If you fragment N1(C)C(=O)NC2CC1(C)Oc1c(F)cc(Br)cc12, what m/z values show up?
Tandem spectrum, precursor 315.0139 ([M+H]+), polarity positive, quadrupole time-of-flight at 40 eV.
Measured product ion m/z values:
{'240.966' '100' "C10H7BrFO+", '162.049' '17' "C10H7FO+", '134.053' '3' "C9H7F+"}
